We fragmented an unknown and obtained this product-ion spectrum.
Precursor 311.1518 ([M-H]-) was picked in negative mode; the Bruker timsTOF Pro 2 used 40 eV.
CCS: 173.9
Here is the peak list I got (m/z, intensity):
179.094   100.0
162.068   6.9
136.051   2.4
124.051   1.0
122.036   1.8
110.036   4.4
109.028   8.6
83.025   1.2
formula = C17H20N4O2
smiles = Cc1ccc(CC(=O)NC2CCN(c3ncc[nH]c3=O)C2)cc1
